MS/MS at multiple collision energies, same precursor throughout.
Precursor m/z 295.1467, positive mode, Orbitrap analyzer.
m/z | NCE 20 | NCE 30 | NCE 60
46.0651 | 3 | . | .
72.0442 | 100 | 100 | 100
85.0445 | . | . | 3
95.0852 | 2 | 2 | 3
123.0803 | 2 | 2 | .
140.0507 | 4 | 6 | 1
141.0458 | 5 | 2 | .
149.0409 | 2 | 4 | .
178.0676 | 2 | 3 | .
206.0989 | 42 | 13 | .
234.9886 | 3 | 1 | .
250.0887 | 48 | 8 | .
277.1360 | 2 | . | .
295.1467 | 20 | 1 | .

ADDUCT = [M+H]+
FRAGMENTS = 250.0887 C10H14F2NO4+; 206.0989 C9H14F2NO2+; 72.0442 C3H6NO+
FORMULA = C12H20F2N2O4
SMILES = CCOC(=O)C(F)(F)C1(O)CCN(C(=O)N(C)C)CC1
